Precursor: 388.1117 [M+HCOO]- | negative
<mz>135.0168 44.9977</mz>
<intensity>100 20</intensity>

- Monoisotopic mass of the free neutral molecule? 343.1144
- Which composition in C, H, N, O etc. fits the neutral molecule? C15H16F3N3O3
- Structure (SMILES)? C(CNC(=O)c1cc(OC)cc(OC)c1)n1ccc(C(F)(F)F)n1
- Which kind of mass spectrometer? Orbitrap ID-X
- Which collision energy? 60% (normalized)
